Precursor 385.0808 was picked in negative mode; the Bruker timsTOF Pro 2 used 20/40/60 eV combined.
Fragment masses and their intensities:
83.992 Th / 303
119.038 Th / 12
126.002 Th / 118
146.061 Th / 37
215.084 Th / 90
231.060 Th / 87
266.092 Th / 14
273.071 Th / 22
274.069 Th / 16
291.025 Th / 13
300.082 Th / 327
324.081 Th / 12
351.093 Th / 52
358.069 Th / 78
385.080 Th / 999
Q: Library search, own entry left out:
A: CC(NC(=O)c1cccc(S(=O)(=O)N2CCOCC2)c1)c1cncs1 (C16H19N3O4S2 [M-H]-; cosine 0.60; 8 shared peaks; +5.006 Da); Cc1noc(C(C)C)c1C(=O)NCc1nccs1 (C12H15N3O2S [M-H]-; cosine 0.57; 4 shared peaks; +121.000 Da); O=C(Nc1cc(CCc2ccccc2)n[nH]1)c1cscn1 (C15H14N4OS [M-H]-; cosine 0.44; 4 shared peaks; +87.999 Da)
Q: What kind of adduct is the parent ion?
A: [M-H]-
Q: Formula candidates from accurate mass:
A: C12H15ClF4N6O2 (-0.1 ppm), C20H13F3N2O3 (+0.6 ppm), C18H18N4O2S2 (+2.5 ppm), C20H16ClF5 (+5.2 ppm), C19H21Cl2FO3 (+7.5 ppm); 188 CHNOPSFCl formulas within 10 ppm
Q: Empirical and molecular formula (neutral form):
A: C18H18N4O2S2
Q: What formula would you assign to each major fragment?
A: 300.082 C15H14N3O2S-; 231.060 C12H11N2OS-; 215.084 C12H11N2O2-; 126.002 C5H4NOS-; 83.992 C3H2NS-
Q: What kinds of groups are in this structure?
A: amide; benzene ring; thiazole
Q: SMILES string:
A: c1ncc(C(C)NC(=O)c2ccc(C(=O)NC(C)c3cncs3)cc2)s1
